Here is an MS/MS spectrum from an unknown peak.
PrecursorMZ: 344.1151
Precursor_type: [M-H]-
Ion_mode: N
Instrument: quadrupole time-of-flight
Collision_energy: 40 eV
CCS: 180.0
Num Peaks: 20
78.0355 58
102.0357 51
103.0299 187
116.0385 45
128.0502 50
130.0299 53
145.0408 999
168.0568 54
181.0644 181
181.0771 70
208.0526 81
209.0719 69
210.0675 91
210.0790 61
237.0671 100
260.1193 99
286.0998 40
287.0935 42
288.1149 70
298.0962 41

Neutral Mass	345.1226
Precursor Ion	C19H14N5O2-
Formula	C19H15N5O2
Smiles	CN(C(=O)c1cc(-c2cccnc2)on1)c1cc(-c2ccccc2)[nH]n1
